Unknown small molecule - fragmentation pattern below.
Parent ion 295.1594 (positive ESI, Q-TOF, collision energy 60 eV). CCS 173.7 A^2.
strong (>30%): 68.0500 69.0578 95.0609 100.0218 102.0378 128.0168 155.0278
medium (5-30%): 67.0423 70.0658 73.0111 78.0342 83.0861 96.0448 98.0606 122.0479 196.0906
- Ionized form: [M+H]+
- Elemental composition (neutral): C14H22N4OS
- Proposed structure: CNC(=O)C1CCN(c2nc(C3CCCCC3)ns2)C1
